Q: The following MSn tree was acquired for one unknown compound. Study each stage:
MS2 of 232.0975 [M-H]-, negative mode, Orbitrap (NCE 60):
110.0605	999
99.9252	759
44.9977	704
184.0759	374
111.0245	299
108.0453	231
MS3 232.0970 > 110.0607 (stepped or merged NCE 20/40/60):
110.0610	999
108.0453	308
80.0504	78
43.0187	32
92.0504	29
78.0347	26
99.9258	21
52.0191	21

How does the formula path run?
C13H14NO3- -(C7H6O2)-> C6H8NO-
Which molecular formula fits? C13H15NO3. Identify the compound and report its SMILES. O=C(O)C1CCCCN1C(=O)c1ccccc1.
